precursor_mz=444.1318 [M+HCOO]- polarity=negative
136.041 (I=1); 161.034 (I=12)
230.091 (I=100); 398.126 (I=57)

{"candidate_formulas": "C16H31Cl2N3S2 (-0.1 ppm), C14H19ClFN9O2 (+0.4 ppm), C17H20F3N5OS (-1.2 ppm), C16H23Cl2N7O (-1.3 ppm), C13H27Cl2N7OS (-9.7 ppm); 136 CHNOPSFCl formulas within 10 ppm", "formula": "C17H20F3N5OS", "precursor_ion": "C18H21F3N5O3S-", "fragments": "398.126 C17H19F3N5OS-, 230.091 C10H11F3N3-, 161.034 C6H4F3N2-", "neutral_losses": "CH2O2 (formic acid from the adduct) to 398.126", "smiles": "C1CN(c2ccc(C(F)(F)F)cn2)CCN1C(=O)NCCc1ncc(C)s1", "instrument": "Bruker timsTOF Pro 2", "collision_energy": "20/40/60 eV combined", "ccs": "204.4"}
